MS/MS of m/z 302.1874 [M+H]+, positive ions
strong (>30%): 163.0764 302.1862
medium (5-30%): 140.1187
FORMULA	C17H23N3O2
GROUPS	benzene ring; pyrazole
NAME	N-[1-(2,3-dihydro-1,4-benzodioxin-6-yl)ethyl]-1-ethyl-3,5-dimethyl-1H-pyrazol-4-amine
SMILES	c1(C)c(NC(C)c2ccc3c(c2)OCCO3)c(C)nn1CC
INSTRUMENT	Bruker timsTOF Pro 2
COLLISION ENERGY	20 eV
CCS	172.5
